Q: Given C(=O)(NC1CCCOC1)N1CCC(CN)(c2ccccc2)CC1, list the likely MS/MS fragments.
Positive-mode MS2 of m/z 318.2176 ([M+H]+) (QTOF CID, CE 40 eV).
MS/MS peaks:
peak_mz       abundance [%] assignment
82.0653       13            C5H8N+
91.0548       17            C7H7+
105.0705      8             C8H9+
117.0707      10            C9H9+
129.0707      40            C10H9+
132.0814      23            C9H10N+
142.0784      7             C11H10+
145.1022      22            C11H13+
157.1014      19            C12H13+
174.1284      100           C12H16N+
217.1339      15            C13H17N2O+
CCS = 178.1
